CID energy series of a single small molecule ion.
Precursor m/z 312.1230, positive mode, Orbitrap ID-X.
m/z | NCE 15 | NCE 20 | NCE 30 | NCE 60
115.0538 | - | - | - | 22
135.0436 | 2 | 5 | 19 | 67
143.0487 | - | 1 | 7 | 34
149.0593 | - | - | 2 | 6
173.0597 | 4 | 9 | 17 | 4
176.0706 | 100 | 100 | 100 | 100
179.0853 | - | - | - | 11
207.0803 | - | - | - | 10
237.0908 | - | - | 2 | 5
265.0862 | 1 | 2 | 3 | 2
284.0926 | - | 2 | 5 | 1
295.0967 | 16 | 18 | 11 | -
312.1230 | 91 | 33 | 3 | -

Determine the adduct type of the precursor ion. [M+H]+. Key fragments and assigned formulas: 295.0967 C18H15O4+, 207.0803 C15H11O+, 179.0853 C14H11+, 176.0706 C10H10NO2+, 173.0597 C11H9O2+, 143.0487 C10H7O+, 135.0436 C8H7O2+, 115.0538 C9H7+. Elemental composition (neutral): C18H17NO4. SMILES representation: c1cc2c(cc1CC1NCCc3cc4c(cc31)OCO4)OCO2.
